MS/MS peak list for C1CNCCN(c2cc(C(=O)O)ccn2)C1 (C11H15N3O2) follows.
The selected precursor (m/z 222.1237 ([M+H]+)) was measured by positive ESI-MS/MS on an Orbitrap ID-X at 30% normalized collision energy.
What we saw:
179.082 ... 100 (C9H11N2O2+)
165.066 ... 51 (C8H9N2O2+)
58.065 ... 42 (C3H8N+)
151.050 ... 34 (C7H7N2O2+)
222.124 ... 13 (C11H16N3O2+)
84.081 ... 3 (C5H10N+)
